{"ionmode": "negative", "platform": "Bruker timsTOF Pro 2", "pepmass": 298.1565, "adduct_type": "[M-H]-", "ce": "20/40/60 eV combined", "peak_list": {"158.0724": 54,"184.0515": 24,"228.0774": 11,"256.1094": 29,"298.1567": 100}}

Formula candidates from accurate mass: C17H21N3O2 (+1.3 ppm), C12H24F3N3S (-1.8 ppm), C12H21F4N3O (+5.7 ppm), C12H27FNO4P (-8.0 ppm); 23 CHNOPSFCl formulas within 10 ppm
Composition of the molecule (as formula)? C17H21N3O2
Detected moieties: amide, benzene ring, pyrazole
Structure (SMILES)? CC(C)n1nc(-c2ccccc2)cc1NC(=O)C1CCCO1
